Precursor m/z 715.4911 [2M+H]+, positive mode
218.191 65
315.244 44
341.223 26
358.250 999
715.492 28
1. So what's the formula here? C21H31N3O2
2. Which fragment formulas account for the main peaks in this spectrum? 358.250 C21H32N3O2+; 315.244 C20H31N2O+; 218.191 C15H24N+
3. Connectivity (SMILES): CC(C)(C)c1ccc(C2CCN(C(=O)C3CCCN3C(N)=O)CC2)cc1
4. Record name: (2S)-2-[4-(4-tert-butylphenyl)piperidine-1-carbonyl]pyrrolidine-1-carboxamide
5. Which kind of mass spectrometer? Bruker timsTOF Pro 2
6. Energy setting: 20 eV
7. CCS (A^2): 268.1
